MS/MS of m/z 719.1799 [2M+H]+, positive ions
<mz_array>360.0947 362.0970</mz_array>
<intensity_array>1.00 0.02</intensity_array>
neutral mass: 359.0875
formula: C16H17N5OS2
instrument: Bruker timsTOF Pro 2
collision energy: 20 eV
ccs: 247.9
